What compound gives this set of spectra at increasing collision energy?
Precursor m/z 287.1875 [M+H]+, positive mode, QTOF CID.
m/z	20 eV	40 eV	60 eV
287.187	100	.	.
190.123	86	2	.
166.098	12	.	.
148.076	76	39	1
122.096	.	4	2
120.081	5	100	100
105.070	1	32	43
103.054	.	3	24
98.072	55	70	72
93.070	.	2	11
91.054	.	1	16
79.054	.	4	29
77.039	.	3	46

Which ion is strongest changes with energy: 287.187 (C16H23N4O+) at the low end, 120.081 (C8H10N+) at the high end.
1. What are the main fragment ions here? 190.123 C12H16NO+, 166.098 C8H12N3O+, 148.076 C9H10NO+, 120.081 C8H10N+, 105.070 C8H9+, 103.054 C8H7+, 98.072 C4H8N3+, 93.070 C7H9+
2. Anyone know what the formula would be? C16H22N4O
3. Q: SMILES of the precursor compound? Cc1ccc(NC(=O)CC(C)n2nc(C)nc2C)c(C)c1
